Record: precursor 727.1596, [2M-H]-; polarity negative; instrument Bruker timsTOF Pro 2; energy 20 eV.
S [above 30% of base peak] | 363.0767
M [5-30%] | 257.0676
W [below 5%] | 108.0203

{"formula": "C15H16N4O5S", "smiles": "O=S(C)(=O)CCn1ccc(NC(=O)Cn2c(=O)oc3ccccc32)n1", "name": "N-[1-(2-methanesulfonylethyl)-1H-pyrazol-3-yl]-2-(2-oxo-2,3-dihydro-1,3-benzoxazol-3-yl)acetamide"}
